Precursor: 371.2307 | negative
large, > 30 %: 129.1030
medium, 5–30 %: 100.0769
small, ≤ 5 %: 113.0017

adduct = [M+HCOO]-
neutral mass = 326.2318
formula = C16H30N4O3
fragments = 129.1030 C6H13N2O-, 100.0769 C5H10NO-
rdbe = 4
smiles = C(CNC(=O)NCCC(=O)NC(C)C)C(=O)N1CCCCCC1
name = 3-({[3-(azepan-1-yl)-3-oxopropyl]carbamoyl}amino)-N-(propan-2-yl)propanamide
instrument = Bruker timsTOF Pro 2
collision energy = 40 eV
ccs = 191.0
